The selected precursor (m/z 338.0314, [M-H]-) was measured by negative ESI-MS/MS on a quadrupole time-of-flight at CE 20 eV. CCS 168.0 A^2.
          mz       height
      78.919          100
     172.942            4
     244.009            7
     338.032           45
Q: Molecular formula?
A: C14H15BrFN3O
Q: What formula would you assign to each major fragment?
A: 172.942 C6H3BrF-, 78.919 Br-
Q: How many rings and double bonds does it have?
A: 8
Q: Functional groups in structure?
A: amide, benzene ring, imidazole, aryl fluoride, aryl bromide
Q: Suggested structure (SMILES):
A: CC(CNC(=O)c1cc(F)ccc1Br)Cn1ccnc1
